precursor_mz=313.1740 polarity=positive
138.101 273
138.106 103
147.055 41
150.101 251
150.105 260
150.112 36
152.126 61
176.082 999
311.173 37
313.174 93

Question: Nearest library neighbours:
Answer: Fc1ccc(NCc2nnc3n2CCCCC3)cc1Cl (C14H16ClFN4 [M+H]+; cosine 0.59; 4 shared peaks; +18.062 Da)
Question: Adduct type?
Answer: [M+Na]+
Question: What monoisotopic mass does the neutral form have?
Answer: 290.1855
Question: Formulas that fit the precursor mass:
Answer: C14H30N2S2 (-0.9 ppm), C13H26N2O5 (+2.1 ppm), C14H22N6O (-2.5 ppm); 11 CHNOPSFCl formulas within 10 ppm
Question: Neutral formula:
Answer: C14H22N6O
Question: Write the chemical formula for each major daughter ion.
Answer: 176.082 C9H10N3O+, 150.101 C6H13N3Na+, 147.055 C8H7N2O+
Question: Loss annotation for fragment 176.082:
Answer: C5H12N3Na
Question: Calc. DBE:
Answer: 7
Question: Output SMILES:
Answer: Cc1noc(CN2CCCC(Cn3nc(C)nc3C)C2)n1
Question: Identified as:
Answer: 3-[(3,5-dimethyl-1H-1,2,4-triazol-1-yl)methyl]-1-[(3-methyl-1,2,4-oxadiazol-5-yl)methyl]piperidine
Question: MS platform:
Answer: Bruker timsTOF Pro 2
Question: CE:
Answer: 20 eV
Question: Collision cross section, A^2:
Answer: 179.2
